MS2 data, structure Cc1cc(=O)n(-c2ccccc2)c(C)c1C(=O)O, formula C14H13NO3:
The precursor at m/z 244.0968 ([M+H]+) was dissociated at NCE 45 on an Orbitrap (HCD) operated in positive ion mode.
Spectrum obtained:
Mass,Intensity
77.0383,131
79.0538,243
95.0488,136
104.0491,156
106.0647,139
108.0440,443
118.0648,272
122.0597,116
132.0441,97
150.0545,95
168.0652,264
183.0676,89
198.0911,440
200.1068,146
226.0860,405
244.0965,1000
